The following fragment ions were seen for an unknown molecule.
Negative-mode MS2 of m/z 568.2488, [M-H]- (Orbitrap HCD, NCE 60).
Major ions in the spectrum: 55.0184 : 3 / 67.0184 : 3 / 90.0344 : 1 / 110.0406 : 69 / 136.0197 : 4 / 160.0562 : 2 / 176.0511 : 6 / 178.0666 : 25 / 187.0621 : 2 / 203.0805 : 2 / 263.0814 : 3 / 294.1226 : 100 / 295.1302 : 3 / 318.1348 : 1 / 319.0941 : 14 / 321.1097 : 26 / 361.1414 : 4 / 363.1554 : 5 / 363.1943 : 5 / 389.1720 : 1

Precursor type [M-H]-; M(neutral) = 568.2488 + 1.0073 = 569.2561 Da.
5 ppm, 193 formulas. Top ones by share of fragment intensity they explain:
C30H39N3O6S +0.2 ppm, 100%
C28H33F2N7O4 -0.2 ppm, 98%
C31H32FN7O3 +1.8 ppm, 100%
Candidates C31H32FN7O3 and C30H39N3O6S share identical fragment coverage; final call C31H32FN7O3 (+1.8 ppm, RDBE 19).
The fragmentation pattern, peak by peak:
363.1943 C20H23N6O-, loss of C11H8FNO2
361.1414 C19H17N6O2-, loss of C12H14FNO
321.1097 C16H13N6O2-, loss of C15H18FNO
319.0941 C16H11N6O2-, loss of C15H20FNO
110.0406 C6H5FN-, loss of C25H26N6O3
Portions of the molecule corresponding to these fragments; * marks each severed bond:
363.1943 *Nc1ccc(Nc2ncc3cc(C(=O)N(C)C)n(C4CCCC4)c3n2)cc1
361.1414 *n1c(C(=O)N(C)C)cc2cnc(Nc3ccc(NC(=O)C4(*)CC4)cc3)nc21
321.1097 *C(=O)Nc1ccc(Nc2ncc3cc(C(=O)N(C)C)n(*)c3n2)cc1
319.0941 *C(=O)Nc1ccc(Nc2ncc3cc(C(=O)N(C)C)n(*)c3n2)cc1
It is CDK9-IN-8, C31H32FN7O3; SMILES string CN(C)C(=O)c1cc2cnc(Nc3ccc(NC(=O)C4(C(=O)Nc5ccc(F)cc5)CC4)cc3)nc2n1C1CCCC1.
